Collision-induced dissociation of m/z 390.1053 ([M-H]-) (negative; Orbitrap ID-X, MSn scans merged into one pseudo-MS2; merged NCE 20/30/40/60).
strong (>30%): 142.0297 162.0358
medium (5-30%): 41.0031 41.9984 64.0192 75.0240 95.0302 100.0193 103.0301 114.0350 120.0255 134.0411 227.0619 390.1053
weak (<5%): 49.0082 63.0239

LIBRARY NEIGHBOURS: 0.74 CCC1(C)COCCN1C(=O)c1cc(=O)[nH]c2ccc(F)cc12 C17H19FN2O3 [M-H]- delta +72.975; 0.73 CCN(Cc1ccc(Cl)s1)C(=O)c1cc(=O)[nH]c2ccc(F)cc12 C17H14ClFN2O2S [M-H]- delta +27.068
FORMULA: C22H15F2N3O2
FRAGMENTS: 162.0358 C9H5FNO-; 142.0297 C9H4NO-; 114.0350 C8H4N-
RDBE: 16
GROUPS: amide, benzene ring, pyridine, aryl fluoride
SMILES: C(NC(=O)c1cc(=O)[nH]c2ccc(F)cc12)(c1cccc(F)c1)c1ccccn1
